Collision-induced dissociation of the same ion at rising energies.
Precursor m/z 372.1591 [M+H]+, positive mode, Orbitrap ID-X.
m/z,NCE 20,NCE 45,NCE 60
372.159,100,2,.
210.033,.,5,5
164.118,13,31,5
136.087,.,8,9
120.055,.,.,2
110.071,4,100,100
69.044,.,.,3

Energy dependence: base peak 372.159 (C17H22N7OS+) at low CE -> 110.071 (C5H8N3+) at high CE.
fragments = 164.118 C9H14N3+, 110.071 C5H8N3+
formula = C17H21N7OS
smiles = s1cc(C(=O)NC2CCN(c3nccn3C)CC2)nc1-c1cnn(C)c1
